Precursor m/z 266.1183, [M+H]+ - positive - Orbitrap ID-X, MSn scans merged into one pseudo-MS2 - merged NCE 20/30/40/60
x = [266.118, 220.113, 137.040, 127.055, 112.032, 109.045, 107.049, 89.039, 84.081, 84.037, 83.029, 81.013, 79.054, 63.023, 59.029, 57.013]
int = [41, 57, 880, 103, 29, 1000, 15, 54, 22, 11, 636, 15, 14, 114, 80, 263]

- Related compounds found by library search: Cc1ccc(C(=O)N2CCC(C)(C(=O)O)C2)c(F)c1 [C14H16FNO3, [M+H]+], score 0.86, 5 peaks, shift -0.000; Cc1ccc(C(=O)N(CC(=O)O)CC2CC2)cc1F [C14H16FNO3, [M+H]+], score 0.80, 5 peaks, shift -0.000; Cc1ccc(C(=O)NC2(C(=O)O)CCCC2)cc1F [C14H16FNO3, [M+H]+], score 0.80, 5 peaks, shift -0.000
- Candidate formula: C14H16FNO3
- Formula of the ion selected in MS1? C14H17FNO3+
- Formula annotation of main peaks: 137.040 C8H6FO+; 109.045 C7H6F+; 63.023 C5H3+
- what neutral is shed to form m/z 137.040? C6H11NO2
- Proposed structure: Cc1ccc(C(=O)N2CCC(C)(C(=O)O)C2)cc1F
- What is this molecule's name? 1-(3-fluoro-4-methylbenzoyl)-3-methylpyrrolidine-3-carboxylic acid
